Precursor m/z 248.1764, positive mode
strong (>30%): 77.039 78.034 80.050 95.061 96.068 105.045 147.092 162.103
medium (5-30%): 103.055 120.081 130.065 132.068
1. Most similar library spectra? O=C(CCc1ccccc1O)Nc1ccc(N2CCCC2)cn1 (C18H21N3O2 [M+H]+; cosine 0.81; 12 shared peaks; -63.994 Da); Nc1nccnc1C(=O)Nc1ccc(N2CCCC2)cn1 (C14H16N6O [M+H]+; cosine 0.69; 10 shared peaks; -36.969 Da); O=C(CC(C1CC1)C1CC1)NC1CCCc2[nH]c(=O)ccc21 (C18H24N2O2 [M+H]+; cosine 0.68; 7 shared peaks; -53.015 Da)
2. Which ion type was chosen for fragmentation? [M+H]+
3. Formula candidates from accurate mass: C14H21N3O (+2.7 ppm), C12H26NO2P (-4.0 ppm), C13H26ClNO (-4.7 ppm), C7H18FN9 (+8.9 ppm); 5 CHNOPSFCl formulas within 10 ppm
4. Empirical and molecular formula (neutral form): C14H21N3O
5. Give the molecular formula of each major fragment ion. 162.103 C9H12N3+, 147.092 C9H11N2+, 105.045 C6H5N2+, 95.061 C5H7N2+, 78.034 C5H4N+
6. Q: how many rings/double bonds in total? 6
7. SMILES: CCC(C)C(=O)Nc1ccc(N2CCCC2)cn1
8. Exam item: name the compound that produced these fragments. 2-methyl-N-[5-(pyrrolidin-1-yl)pyridin-2-yl]butanamide
9. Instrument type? Bruker timsTOF Pro 2
10. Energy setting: 60 eV
11. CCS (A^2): 161.8
